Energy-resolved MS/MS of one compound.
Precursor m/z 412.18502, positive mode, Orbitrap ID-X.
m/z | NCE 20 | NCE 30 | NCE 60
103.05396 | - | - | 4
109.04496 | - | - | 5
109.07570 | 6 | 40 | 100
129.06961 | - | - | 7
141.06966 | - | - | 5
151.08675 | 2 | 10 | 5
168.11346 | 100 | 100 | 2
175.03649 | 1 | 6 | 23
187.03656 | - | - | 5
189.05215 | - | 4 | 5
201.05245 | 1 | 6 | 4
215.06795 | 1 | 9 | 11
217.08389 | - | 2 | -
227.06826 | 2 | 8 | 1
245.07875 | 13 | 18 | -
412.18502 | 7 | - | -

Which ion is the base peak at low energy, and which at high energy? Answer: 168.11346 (C8H14N3O+) and 109.07570 (C6H9N2+), respectively.
1. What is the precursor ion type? [M+H]+
2. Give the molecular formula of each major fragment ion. 245.07875 C12H12F3O2+; 215.06795 C11H10F3O+; 175.03649 C8H6F3O+; 168.11346 C8H14N3O+; 151.08675 C8H11N2O+; 109.07570 C6H9N2+
3. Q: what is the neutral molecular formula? C20H24F3N3O3
4. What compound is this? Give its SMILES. Cc1c(CCC(=O)NC2(c3cccc(OC(F)(F)F)c3)CCOCC2)cnn1C
5. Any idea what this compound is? 3-(1,5-dimethyl-1H-pyrazol-4-yl)-N-{4-[3-(trifluoromethoxy)phenyl]oxan-4-yl}propanamide
